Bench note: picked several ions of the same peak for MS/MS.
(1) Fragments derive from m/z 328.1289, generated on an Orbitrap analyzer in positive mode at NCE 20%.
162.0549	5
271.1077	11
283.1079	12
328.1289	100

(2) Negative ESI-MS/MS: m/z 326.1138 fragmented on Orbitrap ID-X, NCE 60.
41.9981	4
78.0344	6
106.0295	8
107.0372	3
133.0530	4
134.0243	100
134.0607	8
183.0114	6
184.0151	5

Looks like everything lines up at 327.1216 from 328.1289 as [M+H]+; 327.1211 from 326.1138 as [M-H]- neutral.
- MolecularFormula: C17H17N3O4
- Fragment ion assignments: from the [M+H]+ precursor, 283.1079 C16H15N2O3+; 271.1077 C15H15N2O3+; 162.0549 C9H8NO2+
- Structural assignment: c1cc(NC(=O)c2cc(C3CC3)[nH]c(=O)c2)ccc1OCC(N)=O
